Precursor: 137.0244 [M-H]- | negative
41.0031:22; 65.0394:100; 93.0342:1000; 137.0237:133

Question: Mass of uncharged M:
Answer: 138.0317
Question: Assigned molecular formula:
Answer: C7H6O3
Question: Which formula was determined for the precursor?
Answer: C7H5O3-
Question: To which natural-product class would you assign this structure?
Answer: Shikimates and Phenylpropanoids / Phenolic acids (C6-C1) / Simple phenolic acids
Question: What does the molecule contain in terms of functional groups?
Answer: carboxylic acid; phenol; benzene ring
Question: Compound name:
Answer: salicylic acid
Question: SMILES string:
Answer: O=C(O)c1ccccc1O
Question: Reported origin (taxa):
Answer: Nicotiana tabacum, Filipendula ulmaria, Vitis vinifera, among others
Question: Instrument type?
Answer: Orbitrap ID-X, MSn scans merged into one pseudo-MS2
Question: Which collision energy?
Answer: merged NCE 20/30/40/60
